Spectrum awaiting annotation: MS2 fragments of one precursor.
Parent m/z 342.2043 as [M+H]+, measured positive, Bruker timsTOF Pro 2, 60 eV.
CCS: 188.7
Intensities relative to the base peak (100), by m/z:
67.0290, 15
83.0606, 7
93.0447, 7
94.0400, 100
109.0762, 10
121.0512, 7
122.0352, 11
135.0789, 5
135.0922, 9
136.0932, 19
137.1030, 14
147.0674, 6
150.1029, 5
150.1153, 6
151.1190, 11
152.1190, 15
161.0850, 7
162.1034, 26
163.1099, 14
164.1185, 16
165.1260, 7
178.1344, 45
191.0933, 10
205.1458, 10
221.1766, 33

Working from [M+H]+: M = 342.2043 - 1.0073 = 341.1970 Da.
Candidates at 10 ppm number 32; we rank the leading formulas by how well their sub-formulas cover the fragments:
C14H24FN7O2 -1.5 ppm, 100%
C17H23N7O +1.8 ppm, 100%
C14H27N7OS -8.1 ppm, 100%
C15H28N5O2P -3.0 ppm, 95%
Fragment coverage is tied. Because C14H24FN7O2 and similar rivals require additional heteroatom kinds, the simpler C17H23N7O is chosen (+1.8 ppm; RDBE 10).
Working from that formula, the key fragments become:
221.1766 C12H21N4+, loss of C5H3N3O
178.1344 C10H16N3+, loss of C7H8N4O
164.1185 C9H14N3+, loss of C8H10N4O
162.1034 C9H12N3+, loss of C8H12N4O
94.0400 C4H4N3+, loss of C13H20N4O
Bond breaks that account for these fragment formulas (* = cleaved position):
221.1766 *N1CCN(c2cc(C)nc(C(C)C)n2)CC1
94.0400 *c1nccnc1N
Answer: C17H23N7O, N1(c2cc(C)nc(C(C)C)n2)CCN(C(=O)c2nccnc2N)CC1
